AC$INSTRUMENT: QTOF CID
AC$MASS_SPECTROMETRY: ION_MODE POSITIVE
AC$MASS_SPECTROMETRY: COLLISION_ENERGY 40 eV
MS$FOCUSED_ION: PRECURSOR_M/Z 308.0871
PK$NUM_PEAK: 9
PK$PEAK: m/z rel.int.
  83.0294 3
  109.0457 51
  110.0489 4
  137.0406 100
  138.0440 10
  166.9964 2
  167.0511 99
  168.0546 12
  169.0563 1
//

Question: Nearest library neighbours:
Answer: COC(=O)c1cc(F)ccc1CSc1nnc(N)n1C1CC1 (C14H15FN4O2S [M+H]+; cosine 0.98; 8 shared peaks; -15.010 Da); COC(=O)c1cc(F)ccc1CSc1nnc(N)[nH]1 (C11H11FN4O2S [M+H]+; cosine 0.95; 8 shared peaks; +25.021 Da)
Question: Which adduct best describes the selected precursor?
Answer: [M+H]+
Question: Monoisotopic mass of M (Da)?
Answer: 307.0791
Question: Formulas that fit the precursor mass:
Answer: C8H13F4N3O5 (+2.2 ppm), C14H14FN3O2S (+2.4 ppm), C8H16F3N3O4S (-5.0 ppm), C17H13N3OS (+6.2 ppm), C6H13ClF3N7O2 (+8.8 ppm); 51 CHNOPSFCl formulas within 10 ppm
Question: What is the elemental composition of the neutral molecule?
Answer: C14H14FN3O2S
Question: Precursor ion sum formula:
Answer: C14H15FN3O2S+
Question: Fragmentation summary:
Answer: 167.0511 C9H8FO2+, 137.0406 C8H6FO+, 109.0457 C7H6F+
Question: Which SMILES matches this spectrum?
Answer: COC(=O)c1cc(F)ccc1CSc1nncn1C1CC1
